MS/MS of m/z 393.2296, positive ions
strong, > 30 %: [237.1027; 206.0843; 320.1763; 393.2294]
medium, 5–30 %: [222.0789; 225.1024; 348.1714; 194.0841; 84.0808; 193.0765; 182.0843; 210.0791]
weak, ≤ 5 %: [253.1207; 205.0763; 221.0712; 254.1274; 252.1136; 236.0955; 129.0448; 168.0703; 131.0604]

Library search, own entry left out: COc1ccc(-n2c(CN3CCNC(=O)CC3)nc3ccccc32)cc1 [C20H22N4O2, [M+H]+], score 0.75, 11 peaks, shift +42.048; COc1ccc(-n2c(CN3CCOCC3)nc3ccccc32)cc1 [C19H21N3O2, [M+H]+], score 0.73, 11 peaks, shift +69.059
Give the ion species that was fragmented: [M+H]+
What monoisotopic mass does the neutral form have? 392.2212
So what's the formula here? C23H28N4O2
Annotated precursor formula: C23H29N4O2+
Common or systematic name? N-ethyl-1-({[1-(4-methoxyphenyl)-1H-1,3-benzodiazol-2-yl]methyl}amino)cyclopentane-1-carboxamide
Q: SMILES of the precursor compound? c1cc(OC)ccc1-n1c(CNC2(C(=O)NCC)CCCC2)nc2ccccc21
Instrument: Bruker timsTOF Pro 2
Which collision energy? 20/40/60 eV combined
Collision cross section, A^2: 202.4
